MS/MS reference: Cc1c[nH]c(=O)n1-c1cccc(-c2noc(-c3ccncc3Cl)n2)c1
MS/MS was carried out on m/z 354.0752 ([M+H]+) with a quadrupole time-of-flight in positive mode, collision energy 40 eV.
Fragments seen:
short [below 5%]: 76.019 [C5H2N+]
medium [5-30%]: 84.984
tall [above 30% of base peak]: 111.995 [C5H3ClN+], 139.990
